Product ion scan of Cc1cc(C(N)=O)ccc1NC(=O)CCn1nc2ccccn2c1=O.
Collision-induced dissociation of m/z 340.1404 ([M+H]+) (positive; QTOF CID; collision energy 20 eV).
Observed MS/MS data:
Mz 340.140 Int 79 C17H18N5O3+
Mz 323.114 Int 148 C17H15N4O3+
Mz 205.097 Int 27 C11H13N2O2+
Mz 190.062 Int 1000 C9H8N3O2+
Mz 187.087 Int 56 C11H11N2O+
Mz 148.052 Int 36 C7H6N3O+
Mz 136.051 Int 345 C6H6N3O+
CCS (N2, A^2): 187.1
